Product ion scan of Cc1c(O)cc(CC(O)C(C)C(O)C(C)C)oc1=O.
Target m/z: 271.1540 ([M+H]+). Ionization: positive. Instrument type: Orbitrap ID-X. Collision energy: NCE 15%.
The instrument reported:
85.101: 15.2 "C6H13+"; 95.086: 16.0 "C7H11+"; 113.096: 100.0 "C7H13O+"; 141.055: 62.1 "C7H9O3+"; 153.055: 4.9 "C8H9O3+"; 169.050: 10.0 "C8H9O4+"; 179.070: 5.2 "C10H11O3+"; 197.117: 3.6 "C11H17O3+"; 217.123: 2.9 "C14H17O2+"; 235.133: 54.4 "C14H19O3+"; 253.144: 55.7 "C14H21O4+"; 271.154: 4.9 "C14H23O5+".
